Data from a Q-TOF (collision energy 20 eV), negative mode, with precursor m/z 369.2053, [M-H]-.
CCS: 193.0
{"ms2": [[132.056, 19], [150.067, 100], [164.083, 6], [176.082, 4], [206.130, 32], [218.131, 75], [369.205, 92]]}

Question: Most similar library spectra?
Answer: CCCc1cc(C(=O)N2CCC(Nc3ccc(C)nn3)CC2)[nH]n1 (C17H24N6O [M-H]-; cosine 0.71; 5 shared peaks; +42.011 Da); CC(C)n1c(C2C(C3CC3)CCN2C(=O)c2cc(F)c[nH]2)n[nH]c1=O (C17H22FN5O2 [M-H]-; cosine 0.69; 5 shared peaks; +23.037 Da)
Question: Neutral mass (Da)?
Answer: 370.2117
Question: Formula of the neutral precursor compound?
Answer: C19H26N6O2
Question: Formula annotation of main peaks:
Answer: 218.131 C12H16N3O-; 206.130 C11H16N3O-; 164.083 C8H10N3O-; 150.067 C7H8N3O-; 132.056 C7H6N3-
Question: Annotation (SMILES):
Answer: CNc1ncccc1C(=O)N1CCC(C2CC2)C1c1n[nH]c(=O)n1C(C)C
